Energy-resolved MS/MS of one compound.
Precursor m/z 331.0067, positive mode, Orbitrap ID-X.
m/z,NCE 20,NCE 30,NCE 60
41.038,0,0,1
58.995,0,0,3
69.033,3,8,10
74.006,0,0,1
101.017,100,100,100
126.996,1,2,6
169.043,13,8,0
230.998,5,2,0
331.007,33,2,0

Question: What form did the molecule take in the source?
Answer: [M+H]+
Question: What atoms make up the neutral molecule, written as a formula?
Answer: C13H12Cl2N2O2S
Question: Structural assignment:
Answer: O=C(CCCOc1ccc(Cl)cc1Cl)Nc1nccs1
